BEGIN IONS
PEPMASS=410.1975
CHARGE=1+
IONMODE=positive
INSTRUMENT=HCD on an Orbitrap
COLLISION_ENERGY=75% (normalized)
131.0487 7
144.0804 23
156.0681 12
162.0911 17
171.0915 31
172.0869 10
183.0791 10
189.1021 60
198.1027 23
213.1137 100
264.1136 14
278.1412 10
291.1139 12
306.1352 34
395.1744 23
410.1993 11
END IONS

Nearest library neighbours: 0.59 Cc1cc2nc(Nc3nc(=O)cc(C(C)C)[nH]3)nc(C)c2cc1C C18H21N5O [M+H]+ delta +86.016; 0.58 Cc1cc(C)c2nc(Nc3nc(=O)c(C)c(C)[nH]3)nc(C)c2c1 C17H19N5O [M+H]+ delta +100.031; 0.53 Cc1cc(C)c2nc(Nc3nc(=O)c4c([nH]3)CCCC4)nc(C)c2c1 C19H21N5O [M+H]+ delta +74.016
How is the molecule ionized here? [M+H]+
MolecularFormula: C25H23N5O
Fragment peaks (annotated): 395.1744 C24H21N5O+, 306.1352 C17H16N5O+, 198.1027 C12H12N3+, 171.0915 C11H11N2+, 156.0681 C10H8N2+
RDBE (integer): 17
Propose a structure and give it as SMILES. CCc1ccc2nc(Nc3ncc4c(n3)CC(c3ccccc3)CC4=O)nc(C)c2c1
